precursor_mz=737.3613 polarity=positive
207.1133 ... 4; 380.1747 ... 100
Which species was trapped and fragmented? [2M+Na]+. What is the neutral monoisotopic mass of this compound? 357.1853. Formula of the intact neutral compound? C20H24FN3O2. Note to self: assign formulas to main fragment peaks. 380.1747 C20H24FN3NaO2+, 207.1133 C11H15N2O2+. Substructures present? amide; benzene ring; pyrazole; aryl fluoride. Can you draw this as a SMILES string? CCn1nc(C(=O)NC2(c3ccccc3F)CC2)c2c1C(C)OC(C)C2. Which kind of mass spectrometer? Bruker timsTOF Pro 2. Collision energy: 60 eV. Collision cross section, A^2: 275.0.
